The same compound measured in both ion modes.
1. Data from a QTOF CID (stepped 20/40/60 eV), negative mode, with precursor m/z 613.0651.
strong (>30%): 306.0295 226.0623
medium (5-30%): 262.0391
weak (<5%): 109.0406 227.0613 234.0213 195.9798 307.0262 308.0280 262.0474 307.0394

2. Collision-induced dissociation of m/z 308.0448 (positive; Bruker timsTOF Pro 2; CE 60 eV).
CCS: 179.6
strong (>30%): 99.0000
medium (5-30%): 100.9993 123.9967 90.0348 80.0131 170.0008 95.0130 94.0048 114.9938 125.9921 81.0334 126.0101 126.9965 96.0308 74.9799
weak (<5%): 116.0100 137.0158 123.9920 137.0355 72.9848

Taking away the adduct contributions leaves 307.0362 from 613.0651 as [2M-H]-; 307.0375 from 308.0448 as [M+H]+.
Q: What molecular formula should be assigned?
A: C13H10ClN3O4
Q: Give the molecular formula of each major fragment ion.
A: from the [M+H]+ precursor, 137.0355 C6H5N2O2+; 126.9965 C6H4ClO+; 123.9967 C6H3ClN+; 90.0348 C6H4N+; 80.0131 C4H2NO+
Q: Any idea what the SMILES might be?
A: Cn1nc(C(=O)Nc2cc(Cl)cc(C(=O)O)c2)ccc1=O
Q: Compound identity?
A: 3-chloro-5-(1-methyl-6-oxo-1,6-dihydropyridazine-3-amido)benzoic acid
